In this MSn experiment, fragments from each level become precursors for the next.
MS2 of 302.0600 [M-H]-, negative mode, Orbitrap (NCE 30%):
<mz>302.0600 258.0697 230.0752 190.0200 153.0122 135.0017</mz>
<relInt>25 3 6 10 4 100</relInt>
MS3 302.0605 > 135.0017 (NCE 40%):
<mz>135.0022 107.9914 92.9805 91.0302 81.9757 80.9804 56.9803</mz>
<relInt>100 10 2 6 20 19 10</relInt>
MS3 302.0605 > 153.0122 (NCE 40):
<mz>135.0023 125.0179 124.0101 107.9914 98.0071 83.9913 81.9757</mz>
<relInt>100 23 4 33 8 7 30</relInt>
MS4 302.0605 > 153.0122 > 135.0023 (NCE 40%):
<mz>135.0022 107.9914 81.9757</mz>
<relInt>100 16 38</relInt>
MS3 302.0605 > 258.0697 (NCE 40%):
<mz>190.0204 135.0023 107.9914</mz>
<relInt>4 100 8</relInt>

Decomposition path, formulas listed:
C14H12N3O3S- -(C8H9NO3)-> C6H3N2S-
C14H12N3O3S- -(CO2)-> C13H12N3OS-
Q: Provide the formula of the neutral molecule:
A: C14H13N3O3S
Q: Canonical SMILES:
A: O=C(O)C1CC2CCC1N2C(=O)c1ncnc2ccsc12
